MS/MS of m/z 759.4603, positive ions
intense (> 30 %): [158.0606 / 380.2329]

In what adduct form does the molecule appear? [2M+H]+
Molecular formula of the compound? C23H29N3O2
Functional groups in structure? amide, benzene ring, indole, piperidine, pyrrolidine
Predicted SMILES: Cn1ccc2ccc(C(=O)N3CCC(C4CCN(C(=O)C5CC5)CC4)C3)cc21
Instrument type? Bruker timsTOF Pro 2
Collision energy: 40 eV
Collision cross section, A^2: 278.0
